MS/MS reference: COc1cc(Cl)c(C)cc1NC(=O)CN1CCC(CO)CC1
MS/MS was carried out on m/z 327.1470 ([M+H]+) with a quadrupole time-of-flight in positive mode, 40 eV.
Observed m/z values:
**>30%** 128.107 [C7H14NO+]
**5-30%** 83.049 [C5H7O+],110.097 [C7H12N+]
**<5%** 95.073 [C6H9N+]
Collision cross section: 186.0
